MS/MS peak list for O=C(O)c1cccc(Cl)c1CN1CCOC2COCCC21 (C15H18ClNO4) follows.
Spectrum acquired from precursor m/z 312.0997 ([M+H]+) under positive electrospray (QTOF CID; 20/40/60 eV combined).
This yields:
77.0393 = 7 = C6H5+, 89.0391 = 5 = C7H5+, 113.0161 = 3 = C6H6Cl+, 125.0164 = 5 = C7H6Cl+, 166.9905 = 2 = C8H4ClO2+, 169.0060 = 48 = C8H6ClO2+, 194.0379 = 11 = C10H9ClNO+, 212.0483 = 2 = C10H11ClNO2+, 312.1016 = 100 = C15H19ClNO4+
Collision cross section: 163.4
